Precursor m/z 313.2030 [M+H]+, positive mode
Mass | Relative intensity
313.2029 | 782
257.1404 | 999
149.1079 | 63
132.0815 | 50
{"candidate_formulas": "C10H26ClFN8 (+1.4 ppm), C18H24N4O (+2.3 ppm), C17H29ClN2O (-3.6 ppm), C15H28N4OS (-8.5 ppm), C11H29N4O4P (+9.9 ppm); 20 CHNOPSFCl formulas within 10 ppm", "formula": "C18H24N4O", "rdbe": "9", "groups": "amide; pyridine; pyrrolidine; pyrazole", "smiles": "Cc1cc(C(=O)N2CCCC2c2ccccn2)nn1C(C)(C)C", "instrument": "Bruker timsTOF Pro 2", "collision_energy": "20 eV", "ccs": "178.8"}
